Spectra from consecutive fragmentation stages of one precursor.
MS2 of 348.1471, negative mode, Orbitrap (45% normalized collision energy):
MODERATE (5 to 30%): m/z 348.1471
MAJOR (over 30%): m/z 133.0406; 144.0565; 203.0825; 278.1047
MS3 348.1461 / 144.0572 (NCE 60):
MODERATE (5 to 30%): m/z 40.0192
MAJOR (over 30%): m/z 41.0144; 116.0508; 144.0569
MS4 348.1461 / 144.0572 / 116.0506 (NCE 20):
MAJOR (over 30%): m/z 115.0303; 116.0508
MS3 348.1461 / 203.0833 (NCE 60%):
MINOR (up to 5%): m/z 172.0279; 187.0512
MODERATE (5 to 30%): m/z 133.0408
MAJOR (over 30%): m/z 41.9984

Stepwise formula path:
C19H18N5O2-, minus C11H12N2O2 gives C8H6N3-, minus N2 gives C8H6N-
C19H18N5O2-, minus C8H7N3 gives C11H11N2O2-
1. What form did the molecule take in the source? [M-H]-
2. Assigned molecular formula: C19H19N5O2
3. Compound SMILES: CC(C)C(=O)Nc1cccc(NC(=O)c2cccc(-c3ncn[nH]3)c2)c1
